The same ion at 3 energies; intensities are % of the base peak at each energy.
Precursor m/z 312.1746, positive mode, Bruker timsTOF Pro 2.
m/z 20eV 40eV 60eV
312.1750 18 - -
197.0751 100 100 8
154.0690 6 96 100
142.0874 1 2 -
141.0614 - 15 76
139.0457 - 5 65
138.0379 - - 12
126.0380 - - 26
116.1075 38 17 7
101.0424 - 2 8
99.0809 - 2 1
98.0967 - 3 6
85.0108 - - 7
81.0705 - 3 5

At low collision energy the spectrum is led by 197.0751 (C9H13N2OS+); at high energy, 154.0690 (C8H12NS+) takes over.
Ionized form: [M+H]+
Composition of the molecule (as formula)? C15H25N3O2S
What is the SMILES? CCc1nc(CCNC(=O)N2CCC(C)C2CO)sc1C
